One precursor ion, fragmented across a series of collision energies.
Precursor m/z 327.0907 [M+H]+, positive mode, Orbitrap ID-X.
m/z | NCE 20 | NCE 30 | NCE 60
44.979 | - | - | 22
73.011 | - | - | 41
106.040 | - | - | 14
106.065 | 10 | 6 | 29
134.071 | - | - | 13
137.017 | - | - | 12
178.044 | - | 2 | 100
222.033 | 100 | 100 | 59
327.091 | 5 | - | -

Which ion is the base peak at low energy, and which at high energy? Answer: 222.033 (C9H8N3O2S+) and 178.044 (C8H8N3S+), respectively.
1. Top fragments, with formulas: 222.033 C9H8N3O2S+, 178.044 C8H8N3S+, 106.065 C7H8N+
2. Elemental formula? C16H14N4O2S
3. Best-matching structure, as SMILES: c1(C(C)OC(=O)c2sc(-c3ncccn3)nc2C)ccncc1
